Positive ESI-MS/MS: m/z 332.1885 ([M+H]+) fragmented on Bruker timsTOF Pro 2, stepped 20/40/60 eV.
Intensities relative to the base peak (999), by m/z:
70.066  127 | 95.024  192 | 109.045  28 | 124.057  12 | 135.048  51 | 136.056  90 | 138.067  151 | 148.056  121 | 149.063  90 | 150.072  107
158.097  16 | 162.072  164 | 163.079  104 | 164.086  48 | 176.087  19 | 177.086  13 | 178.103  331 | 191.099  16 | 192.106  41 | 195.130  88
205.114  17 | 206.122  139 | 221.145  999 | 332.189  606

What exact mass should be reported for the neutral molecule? 331.1808. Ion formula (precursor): C17H23FN5O+. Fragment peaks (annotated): 221.145 C13H18FN2+, 206.122 C12H15FN2+, 178.103 C11H13FN+, 162.072 C10H9FN+, 148.056 C9H7FN+, 138.067 C6H8N3O+, 95.024 C4H3N2O+, 70.066 C4H8N+. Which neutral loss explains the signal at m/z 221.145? C4H5N3O. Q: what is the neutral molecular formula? C17H22FN5O. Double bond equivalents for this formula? 9. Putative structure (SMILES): CC(NC(=O)c1cc[nH]n1)c1cc(F)ccc1N1CCN(C)CC1.
